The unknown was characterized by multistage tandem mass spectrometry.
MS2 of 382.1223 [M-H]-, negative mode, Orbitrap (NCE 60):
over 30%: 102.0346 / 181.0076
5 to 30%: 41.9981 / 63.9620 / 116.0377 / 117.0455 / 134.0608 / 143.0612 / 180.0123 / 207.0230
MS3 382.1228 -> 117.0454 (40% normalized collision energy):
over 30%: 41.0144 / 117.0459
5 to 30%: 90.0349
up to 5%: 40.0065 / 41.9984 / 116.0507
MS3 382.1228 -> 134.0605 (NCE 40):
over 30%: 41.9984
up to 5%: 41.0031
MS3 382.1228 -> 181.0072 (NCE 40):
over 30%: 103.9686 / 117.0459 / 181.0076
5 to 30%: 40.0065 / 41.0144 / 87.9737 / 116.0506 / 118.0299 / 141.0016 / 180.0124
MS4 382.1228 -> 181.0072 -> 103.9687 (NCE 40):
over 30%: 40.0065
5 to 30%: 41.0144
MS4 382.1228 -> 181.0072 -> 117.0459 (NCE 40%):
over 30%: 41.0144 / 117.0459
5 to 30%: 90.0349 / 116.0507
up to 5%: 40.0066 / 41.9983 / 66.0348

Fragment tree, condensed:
C20H20N3O3S- -(C13H15NO3S)-> C7H5N2-
C20H20N3O3S- -(C12H12N2O2S)-> C8H8NO-
C20H20N3O3S- -(C13H15NO)-> C7H5N2O2S- -(C6H5)-> CN2O2S-
C20H20N3O3S- -(C13H15NO)-> C7H5N2O2S- -(O2S)-> C7H5N2-
formula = C20H21N3O3S
smiles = c1cc(C)ccc1C(=O)N1CCC(N=C2NS(=O)(=O)c3ccccc32)CC1
